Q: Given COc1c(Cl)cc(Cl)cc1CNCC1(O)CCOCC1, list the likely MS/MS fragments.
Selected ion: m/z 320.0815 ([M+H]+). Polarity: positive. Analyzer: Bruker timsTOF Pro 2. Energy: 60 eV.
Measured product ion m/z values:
strong (>30%): 123.000 158.976
medium (5-30%): 89.039 99.000 124.007 125.015 132.961
Ion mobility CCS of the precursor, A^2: 174.5
